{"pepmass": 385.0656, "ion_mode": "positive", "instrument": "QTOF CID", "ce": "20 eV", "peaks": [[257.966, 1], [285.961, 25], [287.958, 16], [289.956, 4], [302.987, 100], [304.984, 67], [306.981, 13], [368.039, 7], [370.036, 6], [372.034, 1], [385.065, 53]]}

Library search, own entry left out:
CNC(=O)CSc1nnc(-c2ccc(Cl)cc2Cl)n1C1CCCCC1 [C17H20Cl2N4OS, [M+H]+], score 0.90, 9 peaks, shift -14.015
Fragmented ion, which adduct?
[M+H]+
exact_mass_neutral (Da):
384.0578
Elemental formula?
C16H18Cl2N4OS
Annotate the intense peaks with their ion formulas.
368.039 C16H16Cl2N3OS+, 302.987 C10H9Cl2N4OS+, 285.961 C10H6Cl2N3OS+
Connectivity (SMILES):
NC(=O)CSc1nnc(-c2ccc(Cl)cc2Cl)n1C1CCCCC1
